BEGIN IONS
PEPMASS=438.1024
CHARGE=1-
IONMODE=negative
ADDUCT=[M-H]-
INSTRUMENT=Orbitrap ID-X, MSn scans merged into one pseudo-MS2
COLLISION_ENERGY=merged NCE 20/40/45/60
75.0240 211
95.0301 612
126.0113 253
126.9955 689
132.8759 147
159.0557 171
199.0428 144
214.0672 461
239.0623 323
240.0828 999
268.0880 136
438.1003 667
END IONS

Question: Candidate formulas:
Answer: C23H19ClFN3O3 (-0.5 ppm), C13H25ClF2N3O7P (+2.3 ppm), C13H19F6N5O3S (-3.7 ppm), C22H24Cl2FNO3 (-4.7 ppm); 125 CHNOPSFCl formulas within 5 ppm
Question: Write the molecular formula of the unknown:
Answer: C23H19ClFN3O3
Question: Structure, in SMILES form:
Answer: CC(=NNC(=O)COc1ccccc1Cl)c1ccc(NC(=O)c2cccc(F)c2)cc1
Question: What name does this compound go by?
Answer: N-(4-{N-[(2-chlorophenoxy)acetyl]ethanehydrazonoyl}phenyl)-3-fluorobenzamide
